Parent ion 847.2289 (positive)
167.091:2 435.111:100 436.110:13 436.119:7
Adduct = [2M+Na]+
Neutral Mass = 412.1205
Formula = C20H20N4O4S
Smiles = O=C(Cc1n[nH]c(=O)c2ccccc12)Nc1ccc(S(=O)(=O)N2CCCC2)cc1
Instrument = Bruker timsTOF Pro 2
Collision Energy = 40 eV
Ccs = 280.5
